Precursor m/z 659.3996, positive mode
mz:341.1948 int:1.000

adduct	[2M+Na]+
formula	C17H26N4O2
fragments	341.1948 C17H26N4NaO2+
instrument	Bruker timsTOF Pro 2
collision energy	stepped 20/40/60 eV
ccs	245.6
